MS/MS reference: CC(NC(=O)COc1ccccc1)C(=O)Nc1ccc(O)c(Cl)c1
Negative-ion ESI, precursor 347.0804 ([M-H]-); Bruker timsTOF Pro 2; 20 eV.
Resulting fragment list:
dominant [over 30%]	213.044 [C9H10ClN2O2-]	253.039 [C11H10ClN2O3-]	347.081 [C17H16ClN2O4-]
intermediate [5 to 30%]	93.035 [C6H5O-]	142.007 [C6H5ClNO-]	154.007 [C7H5ClNO-]	164.072 [C9H10NO2-]	167.985 [C7H3ClNO2-]	200.011	211.029 [C9H8ClN2O2-]	289.075 [C15H14ClN2O2-]
minor [up to 5%]	110.025 [C5H4NO2-]	112.040 [C5H6NO2-]	204.067 [C11H10NO3-]
CCS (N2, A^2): 183.0
